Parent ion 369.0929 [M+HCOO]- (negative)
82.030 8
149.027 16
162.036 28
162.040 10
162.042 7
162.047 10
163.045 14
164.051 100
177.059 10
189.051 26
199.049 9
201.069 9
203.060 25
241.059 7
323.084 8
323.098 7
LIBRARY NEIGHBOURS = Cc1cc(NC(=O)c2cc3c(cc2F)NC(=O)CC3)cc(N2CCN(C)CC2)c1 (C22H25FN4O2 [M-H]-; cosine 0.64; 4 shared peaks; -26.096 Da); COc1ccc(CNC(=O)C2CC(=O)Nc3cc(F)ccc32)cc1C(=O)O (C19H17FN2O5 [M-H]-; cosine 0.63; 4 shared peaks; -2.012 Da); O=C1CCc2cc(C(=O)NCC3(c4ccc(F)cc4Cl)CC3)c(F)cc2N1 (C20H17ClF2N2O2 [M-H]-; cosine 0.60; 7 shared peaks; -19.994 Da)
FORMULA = C15H17FN2O3S
FRAGMENTS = 323.084 C15H16FN2O3S-, 164.051 C9H7FNO-, 162.036 C9H5FNO-
SMILES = O=C1CCc2cc(C(=O)NCC3(O)CCSC3)c(F)cc2N1
INSTRUMENT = Bruker timsTOF Pro 2
COLLISION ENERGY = 60 eV
CCS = 184.8
